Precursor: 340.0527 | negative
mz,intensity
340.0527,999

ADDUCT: [M-H]-
FORMULA: C14H16ClN3O3S
PRECURSOR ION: C14H15ClN3O3S-
INSTRUMENT: Orbitrap ID-X
COLLISION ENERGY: 20% (normalized)
